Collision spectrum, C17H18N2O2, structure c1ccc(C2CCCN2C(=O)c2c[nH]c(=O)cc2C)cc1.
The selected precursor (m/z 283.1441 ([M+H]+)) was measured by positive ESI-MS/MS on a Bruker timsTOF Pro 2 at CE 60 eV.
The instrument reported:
(80.0504,0.420)
(91.0422,0.179)
(91.0548,1.000)
(108.0450,0.689)
(109.0526,0.252)
(115.0549,0.178)
(116.0626,0.221)
(128.0629,0.133)
(129.0703,0.150)
(131.0863,0.217)
(136.0400,0.174)
Collision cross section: 165.9
